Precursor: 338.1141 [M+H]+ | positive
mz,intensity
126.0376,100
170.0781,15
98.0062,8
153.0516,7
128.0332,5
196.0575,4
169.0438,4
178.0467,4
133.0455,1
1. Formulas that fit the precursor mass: C16H17F2N3OS (+2.3 ppm), C13H16ClN7O2 (+4.2 ppm), C16H12FN7O (-5.7 ppm), C14H11N9O2 (+9.6 ppm); 68 CHNOPSFCl formulas within 10 ppm
2. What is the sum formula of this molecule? C16H17F2N3OS
3. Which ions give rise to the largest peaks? 196.0575 C10H8F2NO+; 178.0467 C10H6F2N+; 170.0781 C9H10F2N+; 169.0438 C7H9N2OS+; 153.0516 C9H7F2+; 126.0376 C6H8NS+; 98.0062 C4H4NS+
4. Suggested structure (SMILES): CCC(NC(=O)N1CCc2c(F)ccc(F)c2C1)c1nccs1
5. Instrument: Bruker timsTOF Pro 2
6. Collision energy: 40 eV
7. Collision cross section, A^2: 176.4
